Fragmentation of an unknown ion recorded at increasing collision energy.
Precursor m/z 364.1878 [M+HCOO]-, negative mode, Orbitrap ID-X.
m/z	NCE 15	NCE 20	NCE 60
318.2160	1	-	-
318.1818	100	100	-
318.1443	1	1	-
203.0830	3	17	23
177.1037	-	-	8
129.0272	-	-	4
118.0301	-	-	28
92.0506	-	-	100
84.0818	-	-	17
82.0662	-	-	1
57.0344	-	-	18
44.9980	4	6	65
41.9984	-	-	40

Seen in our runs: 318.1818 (C17H24N3O3-) tops the low-energy scan, 92.0506 (C6H6N-) tops the high-energy scan.
Which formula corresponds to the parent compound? C17H25N3O3
Connectivity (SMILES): CCCNC(=O)c1cccc(NC(=O)N2CCOCC(C)C2)c1
